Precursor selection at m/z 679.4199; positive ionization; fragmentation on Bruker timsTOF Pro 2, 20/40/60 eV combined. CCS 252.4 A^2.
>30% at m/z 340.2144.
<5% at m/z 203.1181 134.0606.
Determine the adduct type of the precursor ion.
[2M+H]+
Which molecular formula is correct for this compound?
C19H25N5O
Assign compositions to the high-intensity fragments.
340.2144 C19H26N5O+, 203.1181 C12H15N2O+
Which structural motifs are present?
amide; tertiary amine; benzene ring
In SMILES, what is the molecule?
c1(CN2CCn3c(C4CCCC4)nnc3C2C)ccc(C(N)=O)cc1
